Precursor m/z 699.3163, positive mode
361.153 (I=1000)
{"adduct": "[2M+Na]+", "formula": "C20H22N2O3", "precursor_ion": "C40H44N4NaO6+", "fragments": "361.153 C20H22N2NaO3+", "rdbe": "11", "instrument": "Bruker timsTOF Pro 2", "collision_energy": "20 eV", "ccs": "263.8"}
